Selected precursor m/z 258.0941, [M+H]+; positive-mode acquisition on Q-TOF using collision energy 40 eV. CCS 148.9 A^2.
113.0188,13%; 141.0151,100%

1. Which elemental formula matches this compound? C12H13F2NO3
2. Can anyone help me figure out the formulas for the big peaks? 141.0151 C7H3F2O+, 113.0188 C6H3F2+
3. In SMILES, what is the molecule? CC(C)C(NC(=O)c1c(F)cccc1F)C(=O)O
4. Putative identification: 2-[(2,6-difluorophenyl)formamido]-3-methylbutanoic acid
